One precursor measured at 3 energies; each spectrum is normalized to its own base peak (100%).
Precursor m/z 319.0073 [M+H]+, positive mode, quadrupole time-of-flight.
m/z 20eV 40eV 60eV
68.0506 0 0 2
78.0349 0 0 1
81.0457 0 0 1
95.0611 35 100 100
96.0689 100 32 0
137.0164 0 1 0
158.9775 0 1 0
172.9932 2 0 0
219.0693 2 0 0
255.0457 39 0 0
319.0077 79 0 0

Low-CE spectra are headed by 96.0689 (C5H8N2+); high-CE spectra are headed by 95.0611 (C5H7N2+).
FORMULA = C12H12Cl2N2O2S
SMILES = c1cnn(C)c1CS(=O)(=O)Cc1c(Cl)cccc1Cl
